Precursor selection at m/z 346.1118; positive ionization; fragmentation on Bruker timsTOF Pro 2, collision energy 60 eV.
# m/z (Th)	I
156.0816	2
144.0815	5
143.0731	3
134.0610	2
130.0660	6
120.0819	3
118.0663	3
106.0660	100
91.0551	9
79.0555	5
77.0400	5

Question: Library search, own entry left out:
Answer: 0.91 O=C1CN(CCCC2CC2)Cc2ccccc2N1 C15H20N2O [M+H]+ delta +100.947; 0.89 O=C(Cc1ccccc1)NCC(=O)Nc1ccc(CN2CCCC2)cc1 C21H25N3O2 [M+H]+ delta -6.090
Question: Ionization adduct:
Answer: [M+H]+
Question: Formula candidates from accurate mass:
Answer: C9H21FN5O4PS (+2.7 ppm), C18H19NO4S (+3.0 ppm), C12H19ClF3N3O3 (-6.3 ppm), C11H11F4N9 (-8.2 ppm), C15H21Cl2N3O2 (+10.0 ppm); 75 CHNOPSFCl formulas within 10 ppm
Question: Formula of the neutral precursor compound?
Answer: C18H19NO4S
Question: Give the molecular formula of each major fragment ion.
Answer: 130.0660 C9H8N+; 106.0660 C7H8N+; 91.0551 C7H7+
Question: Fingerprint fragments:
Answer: 91.0551 = benzyl/tropylium, 77.0400 = phenyl
Question: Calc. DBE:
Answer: 10
Question: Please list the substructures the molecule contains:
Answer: amide; sulfone; benzene ring
Question: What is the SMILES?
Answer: S(=O)(=O)(Cc1ccccc1NC(=O)C1CCOC1)c1ccccc1
